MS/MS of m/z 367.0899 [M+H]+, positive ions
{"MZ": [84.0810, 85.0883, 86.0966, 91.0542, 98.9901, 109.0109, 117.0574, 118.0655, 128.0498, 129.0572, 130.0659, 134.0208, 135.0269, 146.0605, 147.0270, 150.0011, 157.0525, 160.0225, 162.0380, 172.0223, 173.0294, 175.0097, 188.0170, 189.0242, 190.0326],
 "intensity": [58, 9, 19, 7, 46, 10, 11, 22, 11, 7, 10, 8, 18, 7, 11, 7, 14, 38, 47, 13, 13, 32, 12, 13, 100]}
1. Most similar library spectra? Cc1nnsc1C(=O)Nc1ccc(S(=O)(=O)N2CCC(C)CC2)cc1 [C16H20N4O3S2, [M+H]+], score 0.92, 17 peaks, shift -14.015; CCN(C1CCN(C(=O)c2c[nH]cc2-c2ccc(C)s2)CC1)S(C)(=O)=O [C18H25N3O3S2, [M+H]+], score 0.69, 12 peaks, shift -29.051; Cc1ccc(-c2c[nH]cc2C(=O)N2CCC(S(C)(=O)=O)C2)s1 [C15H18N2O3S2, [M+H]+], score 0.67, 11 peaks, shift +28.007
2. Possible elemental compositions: C15H18N4O3S2 (+1.6 ppm), C14H23Cl2F3OS (+7.5 ppm), C20H15ClF4 (+7.6 ppm), C18H20FO3PS (-7.8 ppm), C13H20Cl2N4O4 (-9.7 ppm); 152 CHNOPSFCl formulas within 10 ppm
3. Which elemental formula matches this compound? C15H18N4O3S2
4. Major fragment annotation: 190.0326 C10H8NOS+, 162.0380 C9H8NS+, 86.0966 C5H12N+, 85.0883 C5H11N+, 84.0810 C5H10N+
5. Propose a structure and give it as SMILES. Cc1nnsc1C(=O)Nc1ccc(S(=O)(=O)N2CCCCC2)cc1
6. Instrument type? Bruker timsTOF Pro 2
7. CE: 40 eV
8. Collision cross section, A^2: 190.4
